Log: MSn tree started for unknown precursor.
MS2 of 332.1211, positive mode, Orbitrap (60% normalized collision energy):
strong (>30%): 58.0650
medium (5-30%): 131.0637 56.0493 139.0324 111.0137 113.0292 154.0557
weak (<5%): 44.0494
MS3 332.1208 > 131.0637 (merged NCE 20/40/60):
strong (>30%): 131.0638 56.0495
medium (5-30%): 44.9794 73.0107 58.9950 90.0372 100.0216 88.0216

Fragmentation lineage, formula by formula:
C12H22N5O2S2+ -(C7H11N3O2S)-> C5H11N2S+
Which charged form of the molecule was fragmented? [M+H]+
From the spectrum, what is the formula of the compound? C12H21N5O2S2
Superclass/class: Azoles / Thiazoles
SMILES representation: CNC(=C[N+](=O)[O-])NCCSCc1csc(CN(C)C)n1
Identified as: Axid Ar
